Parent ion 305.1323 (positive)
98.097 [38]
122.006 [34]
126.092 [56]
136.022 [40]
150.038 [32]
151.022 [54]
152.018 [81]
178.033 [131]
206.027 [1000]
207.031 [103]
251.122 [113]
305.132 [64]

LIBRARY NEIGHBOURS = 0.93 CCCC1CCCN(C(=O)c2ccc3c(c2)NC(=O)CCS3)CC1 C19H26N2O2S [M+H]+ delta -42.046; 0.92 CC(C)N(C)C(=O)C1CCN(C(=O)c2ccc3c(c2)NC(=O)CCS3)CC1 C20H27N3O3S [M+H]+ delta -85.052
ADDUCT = [M+H]+
CANDIDATE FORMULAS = C16H20N2O2S (+1.6 ppm), C11H21ClN6S (+4.4 ppm), C8H19ClF2N6O2 (+7.9 ppm); 42 CHNOPSFCl formulas within 10 ppm
FORMULA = C16H20N2O2S
RDBE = 8
SMILES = C1CCCCCN1C(=O)c1ccc2c(c1)NC(=O)CCS2
INSTRUMENT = Bruker timsTOF Pro 2
COLLISION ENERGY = 40 eV
CCS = 175.7
